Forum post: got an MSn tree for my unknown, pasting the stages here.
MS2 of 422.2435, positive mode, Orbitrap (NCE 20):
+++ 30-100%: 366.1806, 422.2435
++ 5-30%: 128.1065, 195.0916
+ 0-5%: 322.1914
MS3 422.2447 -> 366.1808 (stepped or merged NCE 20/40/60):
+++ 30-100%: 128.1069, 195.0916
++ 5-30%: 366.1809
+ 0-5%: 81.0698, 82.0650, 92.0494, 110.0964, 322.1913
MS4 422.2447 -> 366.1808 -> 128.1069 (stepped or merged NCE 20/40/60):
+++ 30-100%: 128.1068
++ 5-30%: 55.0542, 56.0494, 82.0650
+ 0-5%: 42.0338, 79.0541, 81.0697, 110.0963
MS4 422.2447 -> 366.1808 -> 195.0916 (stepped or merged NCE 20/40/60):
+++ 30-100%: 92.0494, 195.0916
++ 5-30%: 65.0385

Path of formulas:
C25H32N3O3+ -(C4H8)-> C21H24N3O3+ -(C14H10N2O2)-> C7H14NO+
C25H32N3O3+ -(C4H8)-> C21H24N3O3+ -(C8H13NO3)-> C13H11N2+
Question: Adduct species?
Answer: [M+H]+
Question: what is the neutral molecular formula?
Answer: C25H31N3O3
Question: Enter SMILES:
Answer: CC(C)(C)OC(=O)N1CCC(C(CO)n2c(-c3ccccc3)nc3ccccc32)CC1
